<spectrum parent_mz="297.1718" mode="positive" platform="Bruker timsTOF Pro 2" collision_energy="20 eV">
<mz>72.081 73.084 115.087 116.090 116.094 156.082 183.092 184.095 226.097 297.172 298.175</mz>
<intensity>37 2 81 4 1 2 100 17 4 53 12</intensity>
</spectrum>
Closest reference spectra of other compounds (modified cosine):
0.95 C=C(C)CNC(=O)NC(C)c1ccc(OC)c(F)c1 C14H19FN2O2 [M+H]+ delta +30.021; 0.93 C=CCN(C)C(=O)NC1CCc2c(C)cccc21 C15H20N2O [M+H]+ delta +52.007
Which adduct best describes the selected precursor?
[M+H-H2O]+
Suggest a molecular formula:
C17H22N4O2
Resolved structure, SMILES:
CC(NC(=O)NCC(C)(C)O)c1ccc(-c2cncnc2)cc1
